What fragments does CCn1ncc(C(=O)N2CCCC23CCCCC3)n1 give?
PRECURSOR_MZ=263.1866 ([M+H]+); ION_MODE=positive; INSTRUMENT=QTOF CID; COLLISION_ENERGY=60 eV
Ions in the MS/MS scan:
# tall, 30-100%
96.0195 [C3H2N3O+], 124.0511 [C5H6N3O+]
# medium, 5-30%
77.0387 [C6H5+], 79.0543 [C6H7+], 81.0700 [C6H9+]
# short, 0-5%
69.0087
